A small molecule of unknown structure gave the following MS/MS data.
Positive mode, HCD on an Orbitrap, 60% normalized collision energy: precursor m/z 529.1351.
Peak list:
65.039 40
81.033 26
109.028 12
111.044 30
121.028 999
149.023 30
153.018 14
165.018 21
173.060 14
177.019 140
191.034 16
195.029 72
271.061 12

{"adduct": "[M+H]+", "formula": "C26H24O12", "smiles": "O=C(OC1C(c2c(O)cc(O)c(C(=O)c3ccc(O)cc3)c2O)OC(CO)C(O)C1O)c1ccc(O)cc1"}
